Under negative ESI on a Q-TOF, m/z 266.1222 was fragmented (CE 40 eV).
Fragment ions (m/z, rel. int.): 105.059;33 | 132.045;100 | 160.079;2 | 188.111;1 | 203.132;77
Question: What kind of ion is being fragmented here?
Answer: [M-H]-
Question: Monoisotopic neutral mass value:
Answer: 267.1293
Question: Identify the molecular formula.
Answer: C14H21NO2S
Question: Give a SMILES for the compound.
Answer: C(=O)(Nc1cccc(CS(C)=O)c1)C(CC)CC
